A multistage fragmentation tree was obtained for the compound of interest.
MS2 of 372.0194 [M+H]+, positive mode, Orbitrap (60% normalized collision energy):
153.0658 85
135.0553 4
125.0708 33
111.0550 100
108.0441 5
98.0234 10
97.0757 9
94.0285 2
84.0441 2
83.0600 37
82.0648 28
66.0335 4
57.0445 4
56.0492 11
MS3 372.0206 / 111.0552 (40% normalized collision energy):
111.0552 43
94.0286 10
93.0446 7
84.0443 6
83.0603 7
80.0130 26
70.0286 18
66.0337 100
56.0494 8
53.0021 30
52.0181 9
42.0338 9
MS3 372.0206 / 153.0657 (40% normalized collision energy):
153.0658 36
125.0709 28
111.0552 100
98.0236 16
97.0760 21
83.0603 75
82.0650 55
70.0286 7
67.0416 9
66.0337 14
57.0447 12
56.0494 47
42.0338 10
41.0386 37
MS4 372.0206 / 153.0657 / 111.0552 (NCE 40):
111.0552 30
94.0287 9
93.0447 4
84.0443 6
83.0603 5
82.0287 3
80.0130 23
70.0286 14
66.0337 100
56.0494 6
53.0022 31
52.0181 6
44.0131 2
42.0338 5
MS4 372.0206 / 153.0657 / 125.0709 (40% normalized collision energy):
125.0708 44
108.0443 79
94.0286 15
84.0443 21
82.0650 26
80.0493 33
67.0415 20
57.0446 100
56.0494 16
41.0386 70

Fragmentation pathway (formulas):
C13H15IN3O2+, minus C8H8INO gives C5H7N2O+
C13H15IN3O2+, minus C6H6IN gives C7H9N2O2+, minus C2H2O gives C5H7N2O+
C13H15IN3O2+, minus C6H6IN gives C7H9N2O2+, minus CO gives C6H9N2O+
Neutral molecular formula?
C13H14IN3O2
Structure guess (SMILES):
CC1=NNC(=O)C(CC(=O)Nc2ccc(I)cc2)C1
Known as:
N-(4-iodophenyl)-2-(3-methyl-6-oxo-4,5-dihydro-1H-pyridazin-5-yl)acetamide
